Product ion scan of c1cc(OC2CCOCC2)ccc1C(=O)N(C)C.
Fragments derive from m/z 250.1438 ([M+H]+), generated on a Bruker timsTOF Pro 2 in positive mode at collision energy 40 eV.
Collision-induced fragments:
72.045 5 C3H6NO+
93.034 13 C6H5O+
121.029 100 C7H5O2+
166.087 7 C9H12NO2+
